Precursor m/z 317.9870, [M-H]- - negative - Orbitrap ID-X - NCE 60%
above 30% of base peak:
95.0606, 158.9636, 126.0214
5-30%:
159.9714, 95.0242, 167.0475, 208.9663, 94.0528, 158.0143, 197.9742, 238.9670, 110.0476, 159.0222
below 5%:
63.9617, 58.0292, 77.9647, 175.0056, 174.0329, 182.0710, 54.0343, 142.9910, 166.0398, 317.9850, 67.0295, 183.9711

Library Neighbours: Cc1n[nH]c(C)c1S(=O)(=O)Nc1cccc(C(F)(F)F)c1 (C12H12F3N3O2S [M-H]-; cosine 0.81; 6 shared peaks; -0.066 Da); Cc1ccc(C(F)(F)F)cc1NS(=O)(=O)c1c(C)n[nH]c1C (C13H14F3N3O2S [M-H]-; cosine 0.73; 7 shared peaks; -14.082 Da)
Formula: C11H11Cl2N3O2S
Precursor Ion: C11H10Cl2N3O2S-
Fragments: 159.9714 C6H4Cl2N-; 158.9636 C6H3Cl2N-; 95.0606 C5H7N2-; 94.0528 C5H6N2-; 77.9647 NO2S-; 63.9617 O2S-
Groups: aniline nitrogen; sulfonamide; benzene ring; pyrazole; aryl chloride
Smiles: Cc1nn(C)cc1S(=O)(=O)Nc1ccc(Cl)c(Cl)c1
